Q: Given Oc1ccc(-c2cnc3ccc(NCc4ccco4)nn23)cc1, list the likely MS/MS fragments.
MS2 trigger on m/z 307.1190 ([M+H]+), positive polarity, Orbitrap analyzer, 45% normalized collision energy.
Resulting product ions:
m/z	81.0333	134.0599	199.0740	212.0819	226.0851	227.0928	279.1243	307.1192
RelativeIntensity	0.43	0.06	0.12	0.17	0.55	1.00	0.07	0.23
assignment	C5H5O+	-	-	C12H10N3O+	-	C12H11N4O+	C16H15N4O+	C17H15N4O2+
